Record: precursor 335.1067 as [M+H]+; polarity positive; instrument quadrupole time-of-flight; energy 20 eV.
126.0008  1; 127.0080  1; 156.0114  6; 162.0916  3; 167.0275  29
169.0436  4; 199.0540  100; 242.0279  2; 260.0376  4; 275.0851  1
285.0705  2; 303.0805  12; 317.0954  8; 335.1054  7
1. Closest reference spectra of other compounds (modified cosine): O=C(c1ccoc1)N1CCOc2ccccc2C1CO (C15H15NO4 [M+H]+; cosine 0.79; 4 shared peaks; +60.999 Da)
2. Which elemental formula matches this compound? C16H18N2O4S
3. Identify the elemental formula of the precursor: C16H19N2O4S+
4. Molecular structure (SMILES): COCc1nc(C(=O)N2CCOc3ccccc3C2CO)cs1
5. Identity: {4-[2-(methoxymethyl)-1,3-thiazole-4-carbonyl]-2,3,4,5-tetrahydro-1,4-benzoxazepin-5-yl}methanol
